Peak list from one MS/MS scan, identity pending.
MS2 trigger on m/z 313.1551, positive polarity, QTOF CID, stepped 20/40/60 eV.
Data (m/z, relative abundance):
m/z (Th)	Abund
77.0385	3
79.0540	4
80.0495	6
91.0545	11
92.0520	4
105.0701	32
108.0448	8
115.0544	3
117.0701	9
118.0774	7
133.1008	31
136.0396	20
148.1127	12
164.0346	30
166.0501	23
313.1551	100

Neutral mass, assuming [M+H]+: 313.1551 - 1.0073 = 312.1478 Da.
For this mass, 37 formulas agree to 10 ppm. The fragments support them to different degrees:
C18H20N2O3 +1.4 ppm, 79%
C15H21FN2O4 -2.3 ppm, 79%
C15H24N2O3S -9.4 ppm, 79%
Fragment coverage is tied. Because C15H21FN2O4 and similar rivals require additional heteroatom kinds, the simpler C18H20N2O3 is chosen (+1.4 ppm; RDBE 10).
Fragment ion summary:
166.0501 C8H8NO3+, loss of C10H13N
164.0346 C8H6NO3+, loss of C10H15N
148.1127 C10H14N+, loss of C8H7NO3
136.0396 C7H6NO2+, loss of C11H15NO
133.1008 C10H13+, loss of C8H8N2O3
105.0701 C8H9+, loss of C10H12N2O3
91.0545 C7H7+, loss of C11H14N2O3; benzyl/tropylium
This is 6-methyl-5-({[4-(propan-2-yl)phenyl]methyl}carbamoyl)pyridine-3-carboxylic acid (C18H20N2O3): Cc1ncc(C(=O)O)cc1C(=O)NCc1ccc(C(C)C)cc1
